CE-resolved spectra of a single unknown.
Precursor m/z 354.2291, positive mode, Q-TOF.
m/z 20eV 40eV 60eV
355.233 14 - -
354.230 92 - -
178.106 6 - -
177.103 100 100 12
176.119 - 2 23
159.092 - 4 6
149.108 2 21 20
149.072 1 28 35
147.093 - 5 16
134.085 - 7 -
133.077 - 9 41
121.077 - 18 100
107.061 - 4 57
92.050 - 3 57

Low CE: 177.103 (C10H13N2O+) most intense. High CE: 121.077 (C7H9N2+) most intense.
adduct	[M+H]+
formula	C20H27N5O
smiles	c1(CNC2CCN(c3ccncc3)CC2)cccnc1N1CCOCC1
